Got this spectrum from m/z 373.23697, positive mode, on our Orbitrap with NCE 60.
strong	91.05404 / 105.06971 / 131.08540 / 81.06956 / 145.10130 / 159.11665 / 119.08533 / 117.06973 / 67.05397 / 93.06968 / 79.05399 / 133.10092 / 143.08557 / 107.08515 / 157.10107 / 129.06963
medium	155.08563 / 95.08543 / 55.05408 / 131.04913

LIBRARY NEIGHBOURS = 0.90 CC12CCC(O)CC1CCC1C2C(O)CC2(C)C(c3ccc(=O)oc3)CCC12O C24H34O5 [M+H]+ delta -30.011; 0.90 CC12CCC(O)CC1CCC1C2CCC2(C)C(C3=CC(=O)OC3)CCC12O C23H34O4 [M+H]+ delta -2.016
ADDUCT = [M+H]+
FORMULA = C23H32O4
FRAGMENTS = 131.08540 C10H11+, 105.06971 C8H9+, 91.05404 C7H7+
CLASS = Lipids and lipid-like molecules > Steroids and steroid derivatives > Steroid lactones
NP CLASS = Terpenoids / Steroids / Cardenolides
SMILES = C12(O)CCC(C3=CC(=O)OC3)C1(C)CCC1C2CC=C2CC(O)CCC21C
NAME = Xysmalogenin
REPORTED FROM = Periploca sepium, Gomphocarpus sinaicus, Asclepias syriaca and others
